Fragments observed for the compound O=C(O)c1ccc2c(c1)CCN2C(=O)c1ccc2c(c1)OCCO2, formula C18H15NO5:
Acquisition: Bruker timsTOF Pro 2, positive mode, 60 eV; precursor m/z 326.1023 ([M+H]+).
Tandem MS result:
107.013(100)(C6H3O2+) 135.044(63)(C8H7O2+) 163.039(52)(C9H7O3+) 128.050(13)(C9H6N+) 77.039(12)(C6H5+) 79.054(12)(C6H7+) 79.018(6)(C5H3O+) 172.039(4)(C10H6NO2+) 101.039(4)(C8H5+) 91.055(3)(C7H7+) 118.065(2)(C8H8N+)
CCS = 177.2
